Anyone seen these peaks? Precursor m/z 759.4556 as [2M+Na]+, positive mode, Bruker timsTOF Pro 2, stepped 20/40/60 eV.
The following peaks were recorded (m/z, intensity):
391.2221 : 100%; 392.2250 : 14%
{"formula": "C20H28N6O", "fragments": "391.2221 C20H28N6NaO+"}
